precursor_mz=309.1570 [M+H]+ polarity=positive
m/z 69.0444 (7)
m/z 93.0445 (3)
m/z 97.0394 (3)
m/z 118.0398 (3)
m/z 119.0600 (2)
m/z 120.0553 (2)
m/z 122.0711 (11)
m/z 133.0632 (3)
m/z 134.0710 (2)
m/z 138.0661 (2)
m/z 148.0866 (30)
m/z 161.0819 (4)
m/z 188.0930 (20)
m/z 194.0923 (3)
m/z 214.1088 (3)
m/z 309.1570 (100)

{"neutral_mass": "308.1498", "formula": "C15H16N8", "fragments": "188.0930 C9H10N5+; 161.0819 C8H9N4+; 148.0866 C8H10N3+; 122.0711 C6H8N3+; 69.0444 C3H5N2+", "rdbe": "12", "groups": "piperazine; imidazole; pyrimidine", "smiles": "c1cnc(N2CCN(c3cc(-n4ccnc4)ncn3)CC2)nc1", "instrument": "Orbitrap ID-X, MSn scans merged into one pseudo-MS2", "collision_energy": "merged NCE 15/20/40/45/60"}
